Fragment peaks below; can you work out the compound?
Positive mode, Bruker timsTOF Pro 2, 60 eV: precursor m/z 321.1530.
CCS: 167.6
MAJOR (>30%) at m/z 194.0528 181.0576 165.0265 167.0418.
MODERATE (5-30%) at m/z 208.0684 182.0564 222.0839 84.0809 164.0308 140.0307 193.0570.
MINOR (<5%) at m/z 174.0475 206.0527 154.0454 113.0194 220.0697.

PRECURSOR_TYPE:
[M+H]+
What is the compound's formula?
C16H18F2N4O
Proposed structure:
CCC(=O)N1CCCN(c2ncnc3cc(F)c(F)cc23)CC1
